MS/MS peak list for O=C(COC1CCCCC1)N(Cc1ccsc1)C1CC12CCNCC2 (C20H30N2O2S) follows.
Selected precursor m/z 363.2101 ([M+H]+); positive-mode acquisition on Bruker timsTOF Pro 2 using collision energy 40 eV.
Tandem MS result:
83.0857[6] C6H11+;
97.0114[100] C5H5S+;
108.0816[13] C7H10N+;
110.0973[9] C7H12N+;
206.1002[4] C12H16NS+;
281.1324[7] C14H21N2O2S+;
363.2103[4] C20H31N2O2S+
Collision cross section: 193.4
